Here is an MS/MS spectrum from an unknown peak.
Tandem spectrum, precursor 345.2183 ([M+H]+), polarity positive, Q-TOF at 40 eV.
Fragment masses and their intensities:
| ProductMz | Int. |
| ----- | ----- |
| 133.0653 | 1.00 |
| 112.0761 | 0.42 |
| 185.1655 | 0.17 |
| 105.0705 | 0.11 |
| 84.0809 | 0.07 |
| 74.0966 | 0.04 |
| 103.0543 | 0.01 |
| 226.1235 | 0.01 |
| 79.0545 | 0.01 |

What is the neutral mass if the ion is [M+H]+? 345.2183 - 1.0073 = 344.2110 Da.
Q: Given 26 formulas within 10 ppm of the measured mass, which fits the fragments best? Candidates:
C20H28N2O3 +3.0 ppm, 100%
C14H29N6O2P +6.0 ppm, 100%
C13H25FN8O2 +7.5 ppm, 100%
Equal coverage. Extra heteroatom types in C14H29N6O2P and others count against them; C20H28N2O3 stands (+3.0 ppm, RDBE 8).
Identify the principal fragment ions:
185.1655 C10H21N2O+, loss of C10H8O2
133.0653 C9H9O+, loss of C11H20N2O2
112.0761 C6H10NO+, loss of C14H19NO2
105.0705 C8H9+, loss of C12H20N2O3
84.0809 C5H10N+, loss of C15H19NO3; tetrahydropyridinium (piperidine type)
Interpreted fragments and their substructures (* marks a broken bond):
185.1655 *N1CCC(C(=O)N(C)C(C)C)CC1
133.0653 *C1CCc2cccc(O)c21
84.0809 *C1CCN(*)CC1
Pretty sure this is CC(C)N(C)C(=O)C1CCN(C(=O)C2CCc3cccc(O)c32)CC1 - formula checks out as C20H28N2O3.
Stereoisomers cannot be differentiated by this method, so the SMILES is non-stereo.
